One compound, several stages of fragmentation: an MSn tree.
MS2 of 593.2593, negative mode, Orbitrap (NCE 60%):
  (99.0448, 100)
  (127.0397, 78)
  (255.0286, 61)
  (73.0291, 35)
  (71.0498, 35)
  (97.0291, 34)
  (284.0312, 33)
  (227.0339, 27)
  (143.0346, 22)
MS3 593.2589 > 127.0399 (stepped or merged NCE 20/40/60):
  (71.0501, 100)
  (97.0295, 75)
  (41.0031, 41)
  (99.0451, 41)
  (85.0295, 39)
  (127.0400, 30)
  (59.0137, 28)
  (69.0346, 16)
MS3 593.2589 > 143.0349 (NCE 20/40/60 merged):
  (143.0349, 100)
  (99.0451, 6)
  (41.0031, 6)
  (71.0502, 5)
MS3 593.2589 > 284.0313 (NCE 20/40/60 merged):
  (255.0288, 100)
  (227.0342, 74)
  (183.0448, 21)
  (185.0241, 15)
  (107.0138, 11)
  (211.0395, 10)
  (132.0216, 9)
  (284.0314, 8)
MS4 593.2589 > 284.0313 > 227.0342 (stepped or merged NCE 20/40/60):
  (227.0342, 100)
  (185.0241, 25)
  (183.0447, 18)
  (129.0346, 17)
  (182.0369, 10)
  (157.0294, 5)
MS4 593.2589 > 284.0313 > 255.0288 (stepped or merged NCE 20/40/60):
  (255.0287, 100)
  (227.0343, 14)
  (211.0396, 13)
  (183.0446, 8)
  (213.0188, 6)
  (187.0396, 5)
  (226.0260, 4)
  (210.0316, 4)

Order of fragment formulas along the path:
C30H41O12- -(C24H34O9)-> C6H7O3-
C30H41O12- -(C24H34O8)-> C6H7O4-
1. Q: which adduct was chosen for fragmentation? [M+HCOO]-
2. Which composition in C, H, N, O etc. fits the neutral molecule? C29H40O10
3. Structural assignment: CC1CC(O)C2(O)OC3CC4(C=O)C(CCC5C4CCC4(C)C(O)(C6=CC(=O)OC6)CCC54O)CC3OC2O1
